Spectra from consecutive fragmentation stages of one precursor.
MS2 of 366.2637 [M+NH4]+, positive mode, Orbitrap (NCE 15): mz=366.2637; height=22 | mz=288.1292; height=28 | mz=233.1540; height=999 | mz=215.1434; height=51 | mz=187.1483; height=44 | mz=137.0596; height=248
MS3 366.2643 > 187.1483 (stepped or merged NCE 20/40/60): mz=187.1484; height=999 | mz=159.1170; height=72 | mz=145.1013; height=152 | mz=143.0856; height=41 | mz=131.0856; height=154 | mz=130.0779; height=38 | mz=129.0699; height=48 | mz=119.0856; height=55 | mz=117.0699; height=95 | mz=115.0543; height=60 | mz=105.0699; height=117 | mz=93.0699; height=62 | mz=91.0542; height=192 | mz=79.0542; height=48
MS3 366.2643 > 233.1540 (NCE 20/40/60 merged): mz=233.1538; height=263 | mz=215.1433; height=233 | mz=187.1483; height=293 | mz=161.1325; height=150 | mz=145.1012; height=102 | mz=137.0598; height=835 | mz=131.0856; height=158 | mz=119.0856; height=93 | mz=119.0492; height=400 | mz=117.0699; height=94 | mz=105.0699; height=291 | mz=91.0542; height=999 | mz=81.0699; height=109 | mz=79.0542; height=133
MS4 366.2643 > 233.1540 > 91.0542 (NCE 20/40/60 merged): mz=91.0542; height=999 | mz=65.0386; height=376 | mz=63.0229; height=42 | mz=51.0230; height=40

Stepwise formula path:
C21H36NO4+ -(C7H17NO4)-> C14H19+
C21H36NO4+ -(C6H15NO2)-> C15H21O2+ -(C8H14O2)-> C7H7+
{"formula": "C21H32O4", "class": "Prenol lipids / Sesquiterpenoids", "smiles": "C=C(C(=O)O)C1CC(OC(=O)CC(C)CC)C2(C)CCCC(=C)C2C1"}
